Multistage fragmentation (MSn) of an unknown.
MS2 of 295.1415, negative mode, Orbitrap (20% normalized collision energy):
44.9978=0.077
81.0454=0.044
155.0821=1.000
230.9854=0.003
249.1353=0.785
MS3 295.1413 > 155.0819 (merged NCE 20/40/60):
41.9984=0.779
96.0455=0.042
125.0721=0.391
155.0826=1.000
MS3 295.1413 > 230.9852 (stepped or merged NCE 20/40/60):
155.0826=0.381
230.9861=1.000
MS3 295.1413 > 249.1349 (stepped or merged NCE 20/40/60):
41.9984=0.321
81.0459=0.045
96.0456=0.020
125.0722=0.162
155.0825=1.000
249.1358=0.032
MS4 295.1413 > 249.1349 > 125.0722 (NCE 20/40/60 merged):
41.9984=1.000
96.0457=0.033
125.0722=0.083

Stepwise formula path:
C13H19N4O4- -(C6H8N2O2)-> C7H11N2O2-
C13H19N4O4- -(CH2O2)-> C12H17N4O2- -(C6H8N2O)-> C6H9N2O-
- Precursor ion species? [M+HCOO]-
- Predicted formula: C12H18N4O2
- SMILES: Cc1[nH]cnc1CNC(=O)C12CNCC1COC2
- What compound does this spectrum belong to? rac-(3aR,6aR)-N-[(5-methyl-1H-imidazol-4-yl)methyl]-hexahydro-1H-furo[3,4-c]pyrrole-3a-carboxamide
